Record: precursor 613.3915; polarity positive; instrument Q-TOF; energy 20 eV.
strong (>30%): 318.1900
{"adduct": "[2M+Na]+", "formula": "C14H25N5O2", "fragments": "318.1900 C14H25N5NaO2+"}
